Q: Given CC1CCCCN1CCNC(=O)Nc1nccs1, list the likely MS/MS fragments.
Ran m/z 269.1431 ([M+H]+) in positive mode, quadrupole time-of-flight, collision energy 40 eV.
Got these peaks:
major (above 30% of base peak): [99.055 169.134]
moderate (5-30%): [87.055 101.017 126.128 126.996 170.039]
minor (below 5%): [83.085]
CCS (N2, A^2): 159.9
